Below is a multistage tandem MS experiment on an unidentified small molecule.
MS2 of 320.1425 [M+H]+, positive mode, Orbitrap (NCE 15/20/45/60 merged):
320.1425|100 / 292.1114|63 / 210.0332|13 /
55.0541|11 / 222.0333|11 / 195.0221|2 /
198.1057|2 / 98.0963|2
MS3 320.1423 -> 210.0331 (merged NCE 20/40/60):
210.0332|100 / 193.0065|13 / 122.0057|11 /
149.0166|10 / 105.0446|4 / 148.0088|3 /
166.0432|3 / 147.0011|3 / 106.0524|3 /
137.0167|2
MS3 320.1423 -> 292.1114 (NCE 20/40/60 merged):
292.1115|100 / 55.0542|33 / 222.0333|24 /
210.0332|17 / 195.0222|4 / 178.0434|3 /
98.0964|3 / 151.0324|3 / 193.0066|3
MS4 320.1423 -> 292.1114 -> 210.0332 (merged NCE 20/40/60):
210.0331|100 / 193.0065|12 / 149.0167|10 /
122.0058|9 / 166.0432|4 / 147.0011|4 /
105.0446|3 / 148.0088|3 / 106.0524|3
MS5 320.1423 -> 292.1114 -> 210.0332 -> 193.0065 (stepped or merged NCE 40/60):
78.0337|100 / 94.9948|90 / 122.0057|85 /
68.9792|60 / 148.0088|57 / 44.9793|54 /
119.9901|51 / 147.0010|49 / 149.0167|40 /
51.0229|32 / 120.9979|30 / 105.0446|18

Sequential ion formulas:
C16H22N3O2S+ -(C2H4)-> C14H18N3O2S+
Q: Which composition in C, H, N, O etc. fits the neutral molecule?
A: C16H21N3O2S
Q: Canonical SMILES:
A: c1(C)c(C(=O)OCC)sc2ncnc(N3CCCC(C)C3)c12
